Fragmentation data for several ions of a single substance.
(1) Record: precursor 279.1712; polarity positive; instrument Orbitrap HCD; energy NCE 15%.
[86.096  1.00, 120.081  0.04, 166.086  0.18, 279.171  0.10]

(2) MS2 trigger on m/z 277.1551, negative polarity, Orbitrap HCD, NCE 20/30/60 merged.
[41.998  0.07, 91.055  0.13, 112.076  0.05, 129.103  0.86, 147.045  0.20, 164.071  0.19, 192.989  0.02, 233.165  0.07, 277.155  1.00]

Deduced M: 278.1639 from 279.1712 as [M+H]+, 278.1624 from 277.1551 as [M-H]-.
Question: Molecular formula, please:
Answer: C15H22N2O3
Question: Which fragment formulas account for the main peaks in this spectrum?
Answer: from the [M+H]+ precursor, 166.086 C9H12NO2+; 120.081 C8H10N+; 86.096 C5H12N+
Question: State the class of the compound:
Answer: Organic acids and derivatives > Carboxylic acids and derivatives > Amino acids, peptides, and analogues
Question: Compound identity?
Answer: H-leu-phe-oh
Question: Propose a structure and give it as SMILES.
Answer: C(=O)(O)C(Cc1ccccc1)NC(=O)C(N)CC(C)C
